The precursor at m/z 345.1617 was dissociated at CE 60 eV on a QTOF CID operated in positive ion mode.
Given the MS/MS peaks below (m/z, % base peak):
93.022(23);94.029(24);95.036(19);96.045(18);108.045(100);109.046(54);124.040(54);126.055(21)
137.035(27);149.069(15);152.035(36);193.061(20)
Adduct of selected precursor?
[M+H]+
What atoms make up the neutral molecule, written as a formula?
C19H21FN2O3
Structure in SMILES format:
[nH]1cc(C(=O)NC2(C(C)(C)c3ccc(F)cc3)CC2)c(OC)cc1=O
